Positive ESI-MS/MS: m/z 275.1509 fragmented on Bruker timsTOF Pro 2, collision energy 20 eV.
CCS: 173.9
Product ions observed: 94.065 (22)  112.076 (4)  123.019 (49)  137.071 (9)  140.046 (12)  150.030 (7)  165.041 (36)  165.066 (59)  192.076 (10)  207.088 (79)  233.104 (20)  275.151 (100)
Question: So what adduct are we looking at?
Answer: [M+H]+
Question: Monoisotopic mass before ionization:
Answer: 274.1430
Question: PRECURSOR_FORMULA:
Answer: C14H19N4O2+
Question: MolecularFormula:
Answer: C14H18N4O2
Question: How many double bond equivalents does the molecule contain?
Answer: 8
Question: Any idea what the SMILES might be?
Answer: CCCn1nc(-c2nc(C3CC3(C)C)no2)ccc1=O
Question: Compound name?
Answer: 6-[3-(2,2-dimethylcyclopropyl)-1,2,4-oxadiazol-5-yl]-2-propyl-2,3-dihydropyridazin-3-one
